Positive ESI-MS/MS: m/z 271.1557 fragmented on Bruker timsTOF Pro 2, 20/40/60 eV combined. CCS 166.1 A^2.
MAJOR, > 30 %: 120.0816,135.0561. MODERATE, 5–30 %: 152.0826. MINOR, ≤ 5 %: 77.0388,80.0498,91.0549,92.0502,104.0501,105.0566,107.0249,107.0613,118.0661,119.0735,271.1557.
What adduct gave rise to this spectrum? [M+H]+
If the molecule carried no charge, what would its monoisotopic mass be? 270.1481
MolecularFormula: C15H18N4O
Annotated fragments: 152.0826 C7H10N3O+; 135.0561 C7H7N2O+; 120.0816 C8H10N+; 118.0661 C8H8N+; 77.0388 C6H5+
Structural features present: amide, pyridine, imidazole
Please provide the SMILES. Cc1cnccc1CCNC(=O)c1cn2c(n1)CCC2
